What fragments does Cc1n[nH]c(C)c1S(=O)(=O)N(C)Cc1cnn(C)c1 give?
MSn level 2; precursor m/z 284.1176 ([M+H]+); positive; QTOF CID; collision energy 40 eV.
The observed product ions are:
ProductMz	Rel. Int.	annotation
68.050	33
83.061	64	C4H7N2+
95.061	638	C5H7N2+
96.069	182	C5H8N2+
97.076	82	C5H9N2+
110.072	130	C5H8N3+
111.055	67
124.088	999	C6H10N3+
159.023	657	C5H7N2O2S+
190.065	81	C6H12N3O2S+
Ion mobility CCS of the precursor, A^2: 166.8
